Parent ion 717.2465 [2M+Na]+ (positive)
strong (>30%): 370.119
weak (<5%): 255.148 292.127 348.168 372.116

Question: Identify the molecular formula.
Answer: C17H18FN3O4
Question: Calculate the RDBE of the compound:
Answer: 10
Question: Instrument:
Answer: Bruker timsTOF Pro 2
Question: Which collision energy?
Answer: 60 eV
Question: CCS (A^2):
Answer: 255.4
